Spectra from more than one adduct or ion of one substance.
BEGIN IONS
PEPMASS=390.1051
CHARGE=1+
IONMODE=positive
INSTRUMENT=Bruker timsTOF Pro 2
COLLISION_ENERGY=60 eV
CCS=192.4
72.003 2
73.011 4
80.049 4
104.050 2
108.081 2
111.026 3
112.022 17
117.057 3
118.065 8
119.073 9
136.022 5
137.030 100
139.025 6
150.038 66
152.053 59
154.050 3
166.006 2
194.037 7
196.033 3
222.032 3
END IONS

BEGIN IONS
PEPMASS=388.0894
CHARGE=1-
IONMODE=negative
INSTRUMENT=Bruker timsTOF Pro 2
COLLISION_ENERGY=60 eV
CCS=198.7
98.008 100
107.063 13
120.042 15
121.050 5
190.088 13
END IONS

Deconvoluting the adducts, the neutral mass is 389.0978 from 390.1051 as [M+H]+; 389.0967 from 388.0894 as [M-H]-.
FORMULA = C19H20ClN3O2S
FRAGMENTS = from the [M+H]+ precursor, 152.053 C8H10NS+, 150.038 C8H8NS+, 137.030 C7H7NS+, 119.073 C8H9N+, 112.022 C5H6NS+
SMILES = Cc1csc(C(NC(=O)c2cc(N3CCCC3=O)ccc2Cl)C2CC2)n1
NAME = 2-chloro-N-[cyclopropyl(4-methyl-1,3-thiazol-2-yl)methyl]-5-(2-oxopyrrolidin-1-yl)benzamide
